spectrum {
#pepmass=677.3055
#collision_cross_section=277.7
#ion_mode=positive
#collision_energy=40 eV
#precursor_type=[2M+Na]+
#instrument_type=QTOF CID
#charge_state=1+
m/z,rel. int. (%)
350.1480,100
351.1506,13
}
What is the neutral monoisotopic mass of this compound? 327.1583
Q: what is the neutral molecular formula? C18H21N3O3
